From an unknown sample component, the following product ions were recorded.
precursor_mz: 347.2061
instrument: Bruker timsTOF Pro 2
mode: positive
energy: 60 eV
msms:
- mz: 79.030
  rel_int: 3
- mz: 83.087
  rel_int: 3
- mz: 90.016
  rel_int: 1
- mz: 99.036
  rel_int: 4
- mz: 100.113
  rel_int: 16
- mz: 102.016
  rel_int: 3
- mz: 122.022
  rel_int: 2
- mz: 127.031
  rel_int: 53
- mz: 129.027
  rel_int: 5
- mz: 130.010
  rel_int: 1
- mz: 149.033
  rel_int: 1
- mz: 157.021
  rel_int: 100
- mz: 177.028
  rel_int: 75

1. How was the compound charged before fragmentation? [M+H]+
2. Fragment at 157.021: C6H3F2N2O+
3. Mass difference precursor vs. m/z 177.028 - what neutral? C10H22N2
4. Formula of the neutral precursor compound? C16H25F3N4O
5. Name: N-[2-methyl-2-(3-methylpiperidin-1-yl)propyl]-1-(2,2,2-trifluoroethyl)-1H-pyrazole-5-carboxamide
6. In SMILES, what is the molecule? CC1CCCN(C(C)(C)CNC(=O)c2ccnn2CC(F)(F)F)C1
